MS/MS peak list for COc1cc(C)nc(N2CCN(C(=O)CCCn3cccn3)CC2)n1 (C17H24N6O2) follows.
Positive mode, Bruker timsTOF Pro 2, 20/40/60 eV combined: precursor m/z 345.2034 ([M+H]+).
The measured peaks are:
mz,intensity,formula
109.0769,64,C6H9N2+
121.0639,24,C8H9O+
123.0561,62,C6H7N2O+
137.0717,482,C7H9N2O+
149.0589,54,
152.0830,22,C7H10N3O+
165.0780,30,
166.0982,138,C8H12N3O+
176.0824,27,C9H10N3O+
177.0900,26,
192.1141,999,C10H14N3O+
193.1104,378,C9H13N4O+
233.1401,21,C12H17N4O+
277.1663,880,C14H21N4O2+
345.2038,383,C17H25N6O2+
Collision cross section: 175.8
